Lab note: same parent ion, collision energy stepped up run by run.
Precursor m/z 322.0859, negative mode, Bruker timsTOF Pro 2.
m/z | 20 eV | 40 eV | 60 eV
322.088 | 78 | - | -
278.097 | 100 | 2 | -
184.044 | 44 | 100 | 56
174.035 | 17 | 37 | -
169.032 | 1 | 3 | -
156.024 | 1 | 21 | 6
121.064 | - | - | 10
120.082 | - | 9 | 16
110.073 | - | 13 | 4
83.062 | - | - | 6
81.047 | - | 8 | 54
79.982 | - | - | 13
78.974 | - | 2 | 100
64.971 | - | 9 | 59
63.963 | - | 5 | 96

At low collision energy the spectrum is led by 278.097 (C13H16N3O2S-); at high energy, 78.974 (HNO2S-) takes over.
{"adduct": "[M-H]-", "formula": "C14H17N3O4S", "smiles": "Cc1cc(C(=O)O)cc(S(=O)(=O)NCc2cnn(C)c2)c1C"}
